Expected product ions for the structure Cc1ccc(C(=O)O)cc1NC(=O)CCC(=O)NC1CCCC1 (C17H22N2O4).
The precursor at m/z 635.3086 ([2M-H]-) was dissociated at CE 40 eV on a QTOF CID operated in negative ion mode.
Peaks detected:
M/Z,RelativeIntensity
106.068,4.3
150.056,100.0
166.089,11.7
188.072,5.2
317.151,88.5
